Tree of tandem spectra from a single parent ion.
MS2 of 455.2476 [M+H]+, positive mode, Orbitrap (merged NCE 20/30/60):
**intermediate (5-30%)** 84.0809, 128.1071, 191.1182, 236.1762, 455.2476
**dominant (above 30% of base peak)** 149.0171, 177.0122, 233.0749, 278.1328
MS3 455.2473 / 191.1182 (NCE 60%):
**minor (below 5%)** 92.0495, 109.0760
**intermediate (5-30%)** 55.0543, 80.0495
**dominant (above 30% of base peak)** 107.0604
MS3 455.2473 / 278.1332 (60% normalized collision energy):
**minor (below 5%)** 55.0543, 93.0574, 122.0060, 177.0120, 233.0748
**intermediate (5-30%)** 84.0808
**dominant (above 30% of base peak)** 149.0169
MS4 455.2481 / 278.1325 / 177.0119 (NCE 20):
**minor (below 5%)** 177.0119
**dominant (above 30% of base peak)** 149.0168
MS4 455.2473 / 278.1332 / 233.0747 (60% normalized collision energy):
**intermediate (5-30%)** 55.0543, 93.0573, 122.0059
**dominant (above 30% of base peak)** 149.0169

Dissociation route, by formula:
C25H35N4O2S+, minus C14H20N2OS gives C11H15N2O+
C25H35N4O2S+, minus C11H15NO gives C14H20N3OS+, minus C6H15N gives C8H5N2OS+
C25H35N4O2S+, minus C11H15NO gives C14H20N3OS+, minus C2H7N gives C12H13N2OS+
Formula: C25H34N4O2S
Class: Benzene and substituted derivatives / N-phenylthioureas
Smiles: CN(C)CCCCC(=O)Nc1ccc(NC(=S)NC(=O)c2ccc(C(C)(C)C)cc2)cc1
Name: Tenovin-6
